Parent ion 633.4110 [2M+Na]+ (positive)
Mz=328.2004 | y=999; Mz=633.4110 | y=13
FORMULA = C17H27N3O2
FRAGMENTS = 328.2004 C17H27N3NaO2+
RDBE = 6
INSTRUMENT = Bruker timsTOF Pro 2
COLLISION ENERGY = 20/40/60 eV combined
CCS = 267.1
